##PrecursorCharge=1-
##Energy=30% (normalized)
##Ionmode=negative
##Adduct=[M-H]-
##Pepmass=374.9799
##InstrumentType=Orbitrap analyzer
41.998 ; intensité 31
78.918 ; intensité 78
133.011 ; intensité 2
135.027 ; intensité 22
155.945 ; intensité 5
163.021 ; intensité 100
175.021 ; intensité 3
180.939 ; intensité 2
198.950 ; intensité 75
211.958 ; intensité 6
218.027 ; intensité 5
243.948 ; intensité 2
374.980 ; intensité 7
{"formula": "C16H13BrN2O2S", "name": "5-bromo-N-[2-(furan-2-yl)-2-(thiophen-3-yl)ethyl]pyridine-3-carboxamide", "smiles": "O=C(NCC(c1ccsc1)c1ccco1)c1cncc(Br)c1"}
